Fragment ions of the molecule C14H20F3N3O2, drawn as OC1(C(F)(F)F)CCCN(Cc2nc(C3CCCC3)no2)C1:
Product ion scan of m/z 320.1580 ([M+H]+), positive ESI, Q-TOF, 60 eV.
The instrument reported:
77.0207 33
91.0367 131
95.0303 24
97.0462 24
104.0315 37
112.0377 25
115.0366 95
124.0380 119
132.0631 46
135.0426 30
136.0384 41
139.0378 95
140.0337 50
152.0693 272
164.0696 186
182.0800 999
CCS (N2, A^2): 172.7
